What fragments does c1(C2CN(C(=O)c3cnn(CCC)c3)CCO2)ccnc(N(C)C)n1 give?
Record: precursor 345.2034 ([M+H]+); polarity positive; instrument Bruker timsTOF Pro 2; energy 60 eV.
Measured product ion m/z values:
mz,intensity,formula
95.0246,999,C4H3N2O+
97.0765,24,C5H9N2+
122.0715,35,C6H8N3+
124.0872,41,C6H10N3+
137.0715,234,C7H9N2O+
138.0681,62,C6H8N3O+
138.1033,23,C7H12N3+
148.0871,20,C8H10N3+
166.0977,75,C8H12N3O+
180.1136,38,C9H14N3O+
CCS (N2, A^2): 187.7
